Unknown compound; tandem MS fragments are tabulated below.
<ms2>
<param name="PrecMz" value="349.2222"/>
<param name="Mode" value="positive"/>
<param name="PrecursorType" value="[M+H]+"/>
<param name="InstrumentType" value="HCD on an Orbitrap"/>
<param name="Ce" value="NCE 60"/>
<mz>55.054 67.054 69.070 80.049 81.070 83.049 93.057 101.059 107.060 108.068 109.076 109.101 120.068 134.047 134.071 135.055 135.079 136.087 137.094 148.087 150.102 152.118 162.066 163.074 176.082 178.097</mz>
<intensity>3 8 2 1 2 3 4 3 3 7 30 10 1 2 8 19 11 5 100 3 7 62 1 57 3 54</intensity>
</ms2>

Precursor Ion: C18H29N4O3+
Formula: C18H28N4O3
Rdbe: 7
Smiles: Cc1ccc(NC(=O)NC(C)C2CC(C(=O)O)C2(C)C)c(N(C)C)n1
